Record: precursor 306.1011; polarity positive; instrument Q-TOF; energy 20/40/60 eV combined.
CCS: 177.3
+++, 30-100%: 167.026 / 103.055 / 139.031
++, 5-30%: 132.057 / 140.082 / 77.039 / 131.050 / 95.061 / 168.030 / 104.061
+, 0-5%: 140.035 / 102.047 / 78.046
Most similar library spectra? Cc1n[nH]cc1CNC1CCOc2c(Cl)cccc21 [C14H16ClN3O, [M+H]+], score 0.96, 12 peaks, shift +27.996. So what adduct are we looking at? [M+H]+. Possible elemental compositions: C15H16ClN3O2 (+2.4 ppm), C10H21F2NO3S2 (+2.4 ppm), C7H14F3N5O5 (-2.9 ppm), C9H18ClF2N3O4 (-5.1 ppm), C10H14ClF2N7 (-9.5 ppm); 49 CHNOPSFCl formulas within 10 ppm. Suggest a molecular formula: C15H16ClN3O2. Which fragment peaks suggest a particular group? 77.039 = phenyl. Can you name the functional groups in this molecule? amide, benzene ring, pyrazole, aryl chloride. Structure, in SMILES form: Cc1cnn(CC(=O)NC2CCOc3c(Cl)cccc32)c1.
